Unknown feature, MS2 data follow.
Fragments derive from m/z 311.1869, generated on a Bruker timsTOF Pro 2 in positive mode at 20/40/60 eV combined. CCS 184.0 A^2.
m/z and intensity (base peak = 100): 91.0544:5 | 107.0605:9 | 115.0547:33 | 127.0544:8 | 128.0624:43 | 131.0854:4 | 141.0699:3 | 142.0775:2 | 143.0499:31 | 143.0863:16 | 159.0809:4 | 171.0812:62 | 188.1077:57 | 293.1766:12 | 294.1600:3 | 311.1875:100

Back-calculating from [M+H]+, 311.1869 - 1.0073 yields a neutral mass of 310.1796 Da.
Considering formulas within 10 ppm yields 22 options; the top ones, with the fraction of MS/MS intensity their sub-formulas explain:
C18H22N4O +0.8 ppm, 100%
C8H20F2N10O +2.1 ppm, 95%
C15H23FN4O2 -2.8 ppm, 96%
Since C18H22N4O explains more fragment intensity than any rival, it was chosen (+0.8 ppm, RDBE 10).
Reading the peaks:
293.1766 C18H21N4+, loss of water (H2O)
188.1077 C12H14NO+, loss of C6H9N3
171.0812 C12H11O+, loss of C6H12N4
143.0863 C11H11+, loss of C7H12N4O
143.0499 C10H7O+, loss of C8H16N4
128.0624 C10H8+, loss of C8H15N4O
115.0547 C9H7+, loss of C9H16N4O
Fragment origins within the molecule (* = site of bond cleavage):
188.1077 *C(=O)c1ccc2c(c1)C(CN)CCC2
171.0812 *CC1CCCc2ccc(C(*)=O)cc21
143.0863 *CC1CCCc2ccc(*)cc21
128.0624 *c1ccc2c(c1)C(*)CCC2
Compound: c1c(C(=O)NCc2cc(N)ccn2)ccc2c1C(CN)CCC2; Formula: C18H22N4O
